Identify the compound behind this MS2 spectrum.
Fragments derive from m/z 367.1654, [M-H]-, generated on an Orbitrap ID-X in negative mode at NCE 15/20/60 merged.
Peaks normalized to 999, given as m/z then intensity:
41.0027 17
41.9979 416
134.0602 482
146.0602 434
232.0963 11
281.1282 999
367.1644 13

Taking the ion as [M-H]-, the neutral mass is 367.1654 + 1.0073 = 368.1727 Da.
5 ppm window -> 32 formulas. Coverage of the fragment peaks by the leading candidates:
C16H25ClN6O2 -0.2 ppm, 100%
C21H24N2O4 -2.5 ppm, 100%
C17H20N8O2 +4.8 ppm, 100%
Tied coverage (C21H24N2O4 / C17H20N8O2). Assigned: C21H24N2O4 | -2.5 ppm | RDBE 11
Major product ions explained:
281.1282 C17H17N2O2-, loss of C4H6O2
146.0602 C9H8NO-, loss of C12H15NO3
134.0602 C8H8NO-, loss of C13H15NO3
41.9979 CNO-, loss of C20H23NO3; cyanate
Name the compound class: Peptidomimetics / Hybrid peptides
With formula C21H24N2O4, the structure that explains the spectrum is c1ccccc1CC(NC(=O)c1ccc(C)cc1)C(=O)NCCC(=O)OC.
